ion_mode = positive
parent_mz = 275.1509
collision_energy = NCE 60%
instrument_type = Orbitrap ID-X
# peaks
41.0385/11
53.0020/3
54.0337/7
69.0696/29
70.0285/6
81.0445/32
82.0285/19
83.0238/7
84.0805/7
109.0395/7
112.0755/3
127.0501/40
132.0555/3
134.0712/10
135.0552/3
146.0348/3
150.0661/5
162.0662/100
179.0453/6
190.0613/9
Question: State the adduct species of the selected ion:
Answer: [M+H]+
Question: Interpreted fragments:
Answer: 190.0613 C9H8N3O2+; 162.0662 C8H8N3O+; 134.0712 C7H8N3+; 84.0805 C5H10N+; 82.0285 C4H4NO+; 69.0696 C5H9+; 54.0337 C3H4N+; 41.0385 C3H5+
Question: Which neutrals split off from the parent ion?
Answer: C5H11N (piperidine) to 190.0613
Question: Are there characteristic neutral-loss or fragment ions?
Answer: 84.0805 = tetrahydropyridinium (piperidine type)
Question: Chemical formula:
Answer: C14H18N4O2
Question: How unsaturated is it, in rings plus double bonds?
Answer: 8
Question: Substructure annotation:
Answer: amide; methoxy; piperidine; imidazole
Question: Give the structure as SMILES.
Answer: COc1ccc2nc(C)c(C(=O)N3CCCCC3)n2n1
